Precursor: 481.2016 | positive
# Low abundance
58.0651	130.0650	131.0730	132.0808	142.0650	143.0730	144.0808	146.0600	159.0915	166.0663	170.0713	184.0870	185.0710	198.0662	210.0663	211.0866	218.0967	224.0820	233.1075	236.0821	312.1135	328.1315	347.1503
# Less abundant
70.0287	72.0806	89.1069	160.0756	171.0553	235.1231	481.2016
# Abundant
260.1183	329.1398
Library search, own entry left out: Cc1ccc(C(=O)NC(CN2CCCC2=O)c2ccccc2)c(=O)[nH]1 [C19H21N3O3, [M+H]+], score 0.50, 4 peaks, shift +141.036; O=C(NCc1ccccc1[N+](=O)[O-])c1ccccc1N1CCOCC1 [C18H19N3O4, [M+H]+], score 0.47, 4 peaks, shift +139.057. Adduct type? [M+H]+. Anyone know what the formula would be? C24H28N6O3S. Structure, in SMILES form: Cc1cc2cc(Oc3ccnc(Nc4cccc(CS(=O)(=O)NCCN(C)C)c4)n3)ccc2[nH]1. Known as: Sulfatinib. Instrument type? Orbitrap ID-X. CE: stepped or merged NCE 20/45/60.
